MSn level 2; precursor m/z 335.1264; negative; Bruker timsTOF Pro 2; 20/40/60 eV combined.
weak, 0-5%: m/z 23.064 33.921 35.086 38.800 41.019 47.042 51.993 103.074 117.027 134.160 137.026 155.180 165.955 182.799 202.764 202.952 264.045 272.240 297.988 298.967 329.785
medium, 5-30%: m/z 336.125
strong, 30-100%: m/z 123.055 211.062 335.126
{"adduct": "[M-H]-", "formula": "C17H16N6O2", "smiles": "Cn1cc(C(N)=O)cc1C(=O)Nc1ccc(Nc2ncccn2)cc1"}
